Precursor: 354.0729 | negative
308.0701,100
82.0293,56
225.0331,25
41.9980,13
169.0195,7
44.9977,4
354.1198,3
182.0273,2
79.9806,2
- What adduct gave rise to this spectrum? [M+Cl]-
- What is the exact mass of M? 319.1042
- Formula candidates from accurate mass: C17H18FNO2S (-2.3 ppm), C10H15F2N7OS (+2.5 ppm), C10H18N5O5P (-3.3 ppm), C8H17F3N5O3P (+4.3 ppm); 26 CHNOPSFCl formulas within 5 ppm
- Neutral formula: C17H18FNO2S
- Precursor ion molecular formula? C17H18ClFNO2S-
- Exercise: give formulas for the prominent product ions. 41.9980 CNO-
- Instrument: Orbitrap ID-X
- Collision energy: stepped or merged NCE 15/20/30/60
